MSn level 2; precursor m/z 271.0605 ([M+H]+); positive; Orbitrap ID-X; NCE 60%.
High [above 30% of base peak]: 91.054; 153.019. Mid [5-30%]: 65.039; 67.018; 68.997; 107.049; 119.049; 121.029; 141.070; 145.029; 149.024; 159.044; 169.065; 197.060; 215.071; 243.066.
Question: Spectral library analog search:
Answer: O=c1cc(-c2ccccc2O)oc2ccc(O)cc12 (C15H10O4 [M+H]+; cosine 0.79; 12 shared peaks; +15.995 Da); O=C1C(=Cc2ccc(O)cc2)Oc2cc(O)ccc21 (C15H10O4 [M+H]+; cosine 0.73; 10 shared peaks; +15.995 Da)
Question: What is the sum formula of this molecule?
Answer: C15H10O5
Question: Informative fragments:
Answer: 153.019 = flavonoid A-ring RDA ion (1,3A+)
Question: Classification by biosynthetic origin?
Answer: Shikimates and Phenylpropanoids / Isoflavonoids
Question: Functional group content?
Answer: phenol, benzene ring
Question: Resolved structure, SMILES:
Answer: Oc1cc(O)cc2occ(-c3ccc(O)cc3)c(=O)c12
Question: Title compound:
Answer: genistein
